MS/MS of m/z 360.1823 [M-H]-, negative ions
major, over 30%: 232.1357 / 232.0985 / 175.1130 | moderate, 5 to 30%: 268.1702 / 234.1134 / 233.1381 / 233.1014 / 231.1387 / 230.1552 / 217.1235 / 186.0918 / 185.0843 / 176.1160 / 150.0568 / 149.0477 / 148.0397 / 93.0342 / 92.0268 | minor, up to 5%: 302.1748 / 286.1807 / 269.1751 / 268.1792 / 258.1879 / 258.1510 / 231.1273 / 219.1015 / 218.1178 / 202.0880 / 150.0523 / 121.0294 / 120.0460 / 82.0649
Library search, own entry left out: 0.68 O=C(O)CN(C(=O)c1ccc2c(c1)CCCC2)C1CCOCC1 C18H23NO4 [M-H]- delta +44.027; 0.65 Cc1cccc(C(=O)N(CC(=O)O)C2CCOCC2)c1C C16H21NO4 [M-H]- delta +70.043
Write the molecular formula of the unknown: C20H27NO5
Fragment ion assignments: 268.1702 C18H22NO-; 232.1357 C14H18NO2-; 232.0985 C13H14NO3-; 175.1130 C12H15O-; 92.0268 C6H4O-
functional_groups: carboxylic acid, amide, benzene ring
Any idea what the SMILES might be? O=C(O)CN(C(=O)c1cccc(OC2CCCCC2)c1)C1CCOCC1
Instrument: Bruker timsTOF Pro 2
Collision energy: 40 eV
CCS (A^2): 190.2
